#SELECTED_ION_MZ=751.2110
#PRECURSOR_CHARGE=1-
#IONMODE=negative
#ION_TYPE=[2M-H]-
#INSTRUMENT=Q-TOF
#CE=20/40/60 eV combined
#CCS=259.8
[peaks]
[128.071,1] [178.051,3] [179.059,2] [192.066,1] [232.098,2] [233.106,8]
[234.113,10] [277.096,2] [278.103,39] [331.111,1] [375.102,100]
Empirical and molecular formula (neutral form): C18H20N2O5S
Identify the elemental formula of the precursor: C36H39N4O10S2-
Structure, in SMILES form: O=C(O)C1CCCN(C(=O)c2ccc(OCc3cscn3)c(OC)c2)C1
